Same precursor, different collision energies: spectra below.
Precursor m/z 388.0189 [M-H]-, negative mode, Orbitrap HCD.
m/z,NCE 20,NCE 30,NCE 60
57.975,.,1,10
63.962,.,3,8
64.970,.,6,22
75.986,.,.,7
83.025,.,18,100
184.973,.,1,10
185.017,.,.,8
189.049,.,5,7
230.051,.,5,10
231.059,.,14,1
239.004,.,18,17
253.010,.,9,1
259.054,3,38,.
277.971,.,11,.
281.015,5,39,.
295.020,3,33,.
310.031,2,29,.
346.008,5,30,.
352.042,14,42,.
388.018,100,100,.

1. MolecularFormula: C14H16ClN3O4S2
2. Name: PIK-93
3. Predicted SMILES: c1(-c2ccc(Cl)c(S(=O)(=O)NCCO)c2)sc(NC(C)=O)nc1C
